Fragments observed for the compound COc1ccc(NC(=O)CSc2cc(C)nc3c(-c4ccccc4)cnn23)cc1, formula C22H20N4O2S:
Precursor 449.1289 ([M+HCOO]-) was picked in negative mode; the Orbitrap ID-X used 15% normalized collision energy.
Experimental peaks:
DOMINANT: 403.1228,329.1401,254.0749
INTERMEDIATE: 240.0594
